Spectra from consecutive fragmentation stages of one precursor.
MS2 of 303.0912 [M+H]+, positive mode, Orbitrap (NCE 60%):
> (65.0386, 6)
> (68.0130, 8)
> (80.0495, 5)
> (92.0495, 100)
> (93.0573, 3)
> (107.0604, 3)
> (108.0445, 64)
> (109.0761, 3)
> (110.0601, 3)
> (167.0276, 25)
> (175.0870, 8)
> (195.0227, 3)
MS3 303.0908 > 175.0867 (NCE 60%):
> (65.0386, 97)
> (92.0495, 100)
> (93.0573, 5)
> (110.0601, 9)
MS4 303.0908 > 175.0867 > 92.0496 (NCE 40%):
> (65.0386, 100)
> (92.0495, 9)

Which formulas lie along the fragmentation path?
C14H15N4O2S+ -(C4H4N2OS)-> C10H11N2O+ -(C4H5NO)-> C6H6N+
formula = C14H14N4O2S
smiles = O=C(CC1CSc2nccc(=O)n21)NCc1cccnc1
